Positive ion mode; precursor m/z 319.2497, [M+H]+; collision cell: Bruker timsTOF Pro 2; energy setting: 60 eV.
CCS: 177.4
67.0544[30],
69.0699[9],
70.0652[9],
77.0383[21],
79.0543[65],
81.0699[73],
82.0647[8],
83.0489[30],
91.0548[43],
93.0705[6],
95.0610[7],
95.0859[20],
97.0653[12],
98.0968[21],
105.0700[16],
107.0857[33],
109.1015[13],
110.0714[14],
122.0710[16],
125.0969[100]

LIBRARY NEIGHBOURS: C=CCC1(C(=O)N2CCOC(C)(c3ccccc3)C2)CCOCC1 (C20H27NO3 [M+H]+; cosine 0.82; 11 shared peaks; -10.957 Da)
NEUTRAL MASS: 318.2420
CANDIDATE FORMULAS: C18H30N4O (+1.5 ppm), C18H38S2 (+2.9 ppm), C17H34O5 (+5.7 ppm); 9 CHNOPSFCl formulas within 10 ppm
FORMULA: C18H30N4O
FRAGMENTS: 125.0969 C8H13O+, 107.0857 C8H11+, 91.0548 C7H7+, 83.0489 C5H7O+, 81.0699 C6H9+, 79.0543 C6H7+, 77.0383 C6H5+, 67.0544 C5H7+
GROUPS: tertiary amine; piperidine
SMILES: CCC1CC(CN2CCC(N(C)c3cccnn3)CC2)CCO1
